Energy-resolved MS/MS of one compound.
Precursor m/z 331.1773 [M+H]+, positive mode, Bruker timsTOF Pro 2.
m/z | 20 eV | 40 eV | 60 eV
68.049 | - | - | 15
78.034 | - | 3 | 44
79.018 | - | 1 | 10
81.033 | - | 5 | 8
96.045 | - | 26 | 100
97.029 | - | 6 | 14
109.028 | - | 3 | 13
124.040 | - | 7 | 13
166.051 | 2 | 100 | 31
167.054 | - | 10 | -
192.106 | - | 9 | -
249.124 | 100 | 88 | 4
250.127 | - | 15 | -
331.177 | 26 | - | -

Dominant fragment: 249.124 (C13H17N2O3+) at low energy, 96.045 (C5H6NO+) at high energy.
Question: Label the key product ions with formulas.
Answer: 249.124 C13H17N2O3+; 166.051 C8H8NO3+; 124.040 C6H6NO2+; 109.028 C6H5O2+; 97.029 C5H5O2+; 96.045 C5H6NO+; 79.018 C5H3O+; 78.034 C5H4N+
Question: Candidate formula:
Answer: C17H22N4O3
Question: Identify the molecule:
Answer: N-[(5-{2-[(4-methyl-1H-pyrazol-1-yl)methyl]pyrrolidine-1-carbonyl}furan-2-yl)methyl]acetamide
Question: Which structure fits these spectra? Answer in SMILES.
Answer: O=C(C)NCc1ccc(C(=O)N2CCCC2Cn2cc(C)cn2)o1
